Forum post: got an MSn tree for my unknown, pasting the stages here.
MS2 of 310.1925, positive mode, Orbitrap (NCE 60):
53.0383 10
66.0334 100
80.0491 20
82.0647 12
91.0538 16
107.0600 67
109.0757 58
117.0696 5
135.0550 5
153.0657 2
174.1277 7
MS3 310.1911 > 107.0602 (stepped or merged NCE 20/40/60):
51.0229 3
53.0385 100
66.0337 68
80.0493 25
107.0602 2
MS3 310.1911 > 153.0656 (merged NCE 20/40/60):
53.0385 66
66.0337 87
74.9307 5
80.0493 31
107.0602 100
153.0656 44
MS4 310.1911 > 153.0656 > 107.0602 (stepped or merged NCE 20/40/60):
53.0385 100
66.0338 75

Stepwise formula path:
C19H24N3O+ -(C13H17NO)-> C6H7N2+
adduct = [M+H]+
formula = C19H23N3O
smiles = Cc1ncnc(C(=O)N2CCC(Cc3ccccc3)CC2)c1C
